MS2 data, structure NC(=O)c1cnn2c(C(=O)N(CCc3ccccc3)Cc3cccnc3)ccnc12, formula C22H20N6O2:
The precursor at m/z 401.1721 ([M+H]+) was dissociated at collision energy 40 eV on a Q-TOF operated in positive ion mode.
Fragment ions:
minor: 105.0710 [C8H9+], 145.0278, 182.0723, 201.0415 [C9H5N4O2+], 239.1184 [C15H15N2O+]
moderate: 92.0507 [C6H6N+], 237.0792 [C13H9N4O+]
major: 146.0356 [C7H4N3O+], 384.1460 [C22H18N5O2+]
CCS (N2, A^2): 197.6
